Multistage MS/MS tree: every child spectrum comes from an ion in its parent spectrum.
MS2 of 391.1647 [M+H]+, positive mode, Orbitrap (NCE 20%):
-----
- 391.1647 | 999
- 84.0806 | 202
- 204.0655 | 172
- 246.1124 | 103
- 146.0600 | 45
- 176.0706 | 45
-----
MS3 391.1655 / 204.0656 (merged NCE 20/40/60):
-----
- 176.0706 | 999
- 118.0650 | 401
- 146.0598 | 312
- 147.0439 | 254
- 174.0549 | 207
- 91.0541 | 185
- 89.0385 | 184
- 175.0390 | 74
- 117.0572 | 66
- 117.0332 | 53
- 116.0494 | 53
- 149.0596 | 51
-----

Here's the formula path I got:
C23H23N2O4+, minus C12H13NO gives C11H10NO3+
Provide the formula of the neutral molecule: C23H22N2O4. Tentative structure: c1cc2c(cc1CC(=O)N1CCC(Oc3cccc4cccnc34)CC1)OCO2.
